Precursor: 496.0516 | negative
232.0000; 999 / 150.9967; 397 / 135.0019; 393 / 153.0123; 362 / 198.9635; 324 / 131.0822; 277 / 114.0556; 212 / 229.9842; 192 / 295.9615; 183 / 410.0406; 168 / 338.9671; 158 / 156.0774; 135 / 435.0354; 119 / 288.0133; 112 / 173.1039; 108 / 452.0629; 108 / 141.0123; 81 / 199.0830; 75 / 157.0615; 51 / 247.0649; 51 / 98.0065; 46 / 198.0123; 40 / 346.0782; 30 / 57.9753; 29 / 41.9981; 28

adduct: [M-H]-
neutral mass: 497.0610
formula: C17H19N7O5S3
smiles: NC(N)=NCCCC(NC(=O)c1sccc1NS(=O)(=O)c1cccc2nsnc12)C(=O)O
instrument: Orbitrap ID-X
collision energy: NCE 45%
